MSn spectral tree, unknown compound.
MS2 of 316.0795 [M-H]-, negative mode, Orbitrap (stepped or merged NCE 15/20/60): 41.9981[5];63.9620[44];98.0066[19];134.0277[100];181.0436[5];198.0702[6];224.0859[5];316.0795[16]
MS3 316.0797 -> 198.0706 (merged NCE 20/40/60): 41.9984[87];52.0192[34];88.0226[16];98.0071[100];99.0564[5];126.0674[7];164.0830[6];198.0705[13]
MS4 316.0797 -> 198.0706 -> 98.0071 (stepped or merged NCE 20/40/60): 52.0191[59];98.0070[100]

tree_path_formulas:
C12H18N3O3S2- -(C4H6O2S)-> C8H12N3OS- -(C4H8N2O)-> C4H4NS-
{"formula": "C12H19N3O3S2", "name": "N-[1-(4-methyl-1,3-thiazol-2-yl)propyl]-1,1-dioxo-1lambda6-thiomorpholine-4-carboxamide", "smiles": "O=S1(=O)CCN(C(=O)NC(CC)c2nc(C)cs2)CC1"}
